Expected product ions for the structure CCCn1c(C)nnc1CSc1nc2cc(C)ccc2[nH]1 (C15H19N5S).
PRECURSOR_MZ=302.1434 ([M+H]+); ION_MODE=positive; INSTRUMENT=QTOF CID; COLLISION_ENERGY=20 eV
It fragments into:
strong (>30%): 138.1031 [C7H12N3+] 269.1641 302.1441 [C15H20N5S+]
medium (5-30%): 133.0765 [C8H9N2+] 170.0751 [C7H12N3S+]
weak (<5%): 126.1031 [C6H12N3+] 140.1189 [C7H14N3+] 165.0488 [C8H9N2S+]
